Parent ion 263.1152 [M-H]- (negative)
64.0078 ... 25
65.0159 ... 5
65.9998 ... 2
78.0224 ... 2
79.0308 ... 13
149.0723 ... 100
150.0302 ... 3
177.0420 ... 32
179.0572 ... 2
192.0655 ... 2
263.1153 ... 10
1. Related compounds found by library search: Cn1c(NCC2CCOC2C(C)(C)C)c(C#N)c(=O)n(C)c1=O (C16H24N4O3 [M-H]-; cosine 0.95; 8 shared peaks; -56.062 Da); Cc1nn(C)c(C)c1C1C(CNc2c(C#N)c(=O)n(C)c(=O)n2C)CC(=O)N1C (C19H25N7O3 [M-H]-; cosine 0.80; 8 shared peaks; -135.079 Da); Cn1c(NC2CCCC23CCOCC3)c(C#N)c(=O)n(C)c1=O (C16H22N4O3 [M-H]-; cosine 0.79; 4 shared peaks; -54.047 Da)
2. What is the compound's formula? C12H16N4O3
3. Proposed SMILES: Cn1c(NCC2CCOC2)c(C#N)c(=O)n(C)c1=O
4. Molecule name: 1,3-dimethyl-2,4-dioxo-6-{[(oxolan-3-yl)methyl]amino}-1,2,3,4-tetrahydropyrimidine-5-carbonitrile
5. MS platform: Bruker timsTOF Pro 2
6. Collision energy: 40 eV
7. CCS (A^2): 161.1
